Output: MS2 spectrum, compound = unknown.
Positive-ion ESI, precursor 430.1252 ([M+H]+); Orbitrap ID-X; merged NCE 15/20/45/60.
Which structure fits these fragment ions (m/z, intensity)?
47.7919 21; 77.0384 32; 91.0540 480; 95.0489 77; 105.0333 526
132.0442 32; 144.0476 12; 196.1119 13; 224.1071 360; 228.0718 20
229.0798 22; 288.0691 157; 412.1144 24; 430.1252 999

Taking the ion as [M+H]+, the neutral mass is 430.1252 - 1.0073 = 429.1179 Da.
110 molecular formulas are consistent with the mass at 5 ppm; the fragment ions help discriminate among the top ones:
C13H19N9O6S +0.1 ppm, 99%
C21H23N3O3S2 -0.4 ppm, 99%
C11H21F2N9O3S2 +0.6 ppm, 99%
C19H17F2N7OS -1.0 ppm, 99%
Peak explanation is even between C21H23N3O3S2 and C13H19N9O6S. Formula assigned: C21H23N3O3S2 (-0.4 ppm, RDBE 12).
Given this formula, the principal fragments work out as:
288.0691 C15H14NO3S+, loss of C6H10N2S
105.0333 C7H5O+, loss of C14H19N3O2S2; benzoyl
91.0540 C7H7+, loss of C14H17N3O3S2; benzyl/tropylium
77.0384 C6H5+, loss of C15H19N3O3S2; phenyl
Annotation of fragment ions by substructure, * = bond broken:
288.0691 *C(=O)c1ccc(S(=O)(=O)N(C)Cc2ccccc2)cc1
105.0333 *C(=O)c1ccc(*)cc1
91.0540 *Cc1ccccc1
77.0384 *c1ccccc1
In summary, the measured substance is CC(C)c1csc(NC(=O)c2ccc(S(=O)(=O)N(C)Cc3ccccc3)cc2)n1, of composition C21H23N3O3S2.
